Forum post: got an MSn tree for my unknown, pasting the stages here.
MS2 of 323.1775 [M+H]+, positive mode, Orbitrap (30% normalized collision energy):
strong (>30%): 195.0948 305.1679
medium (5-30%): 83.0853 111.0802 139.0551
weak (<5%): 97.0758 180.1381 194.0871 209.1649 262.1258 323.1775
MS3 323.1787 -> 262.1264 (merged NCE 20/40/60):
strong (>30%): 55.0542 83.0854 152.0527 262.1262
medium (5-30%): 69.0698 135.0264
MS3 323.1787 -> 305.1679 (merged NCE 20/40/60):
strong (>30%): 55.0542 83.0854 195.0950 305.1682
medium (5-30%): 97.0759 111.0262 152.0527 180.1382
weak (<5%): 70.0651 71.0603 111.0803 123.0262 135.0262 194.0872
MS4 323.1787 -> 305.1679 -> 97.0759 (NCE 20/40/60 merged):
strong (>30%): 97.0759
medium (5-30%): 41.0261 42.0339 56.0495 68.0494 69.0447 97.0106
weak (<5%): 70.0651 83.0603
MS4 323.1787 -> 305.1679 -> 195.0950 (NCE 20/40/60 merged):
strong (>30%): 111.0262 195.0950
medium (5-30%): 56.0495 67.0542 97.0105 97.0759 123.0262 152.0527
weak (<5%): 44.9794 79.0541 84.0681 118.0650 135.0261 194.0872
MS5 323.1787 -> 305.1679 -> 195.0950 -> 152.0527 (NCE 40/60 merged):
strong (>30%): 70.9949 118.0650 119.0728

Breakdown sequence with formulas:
C17H27N2O2S+ -(C2H7NO)-> C15H20NOS+
C17H27N2O2S+ -(H2O)-> C17H25N2OS+ -(C12H16OS)-> C5H9N2+
C17H27N2O2S+ -(H2O)-> C17H25N2OS+ -(C7H10O)-> C10H15N2S+ -(C2H5N)-> C8H10NS+
Q: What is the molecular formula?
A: C17H26N2O2S
Q: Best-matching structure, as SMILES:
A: O=C(CC1CCCC1)N1CCN(CC(O)c2cccs2)CC1
